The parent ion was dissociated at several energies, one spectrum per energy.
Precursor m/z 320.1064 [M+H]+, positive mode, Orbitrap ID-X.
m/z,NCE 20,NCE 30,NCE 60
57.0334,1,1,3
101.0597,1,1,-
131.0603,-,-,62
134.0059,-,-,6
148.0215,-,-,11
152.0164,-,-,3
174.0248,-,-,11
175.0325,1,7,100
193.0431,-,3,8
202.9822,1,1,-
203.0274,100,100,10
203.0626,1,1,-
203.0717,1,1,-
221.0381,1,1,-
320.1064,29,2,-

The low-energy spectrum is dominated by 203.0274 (C10H7N2OS+), the high-energy spectrum by 175.0325 (C9H7N2S+).
Formula	C15H17N3O3S
Smiles	O=C(NCC1COCCO1)c1cccc(Nc2nccs2)c1
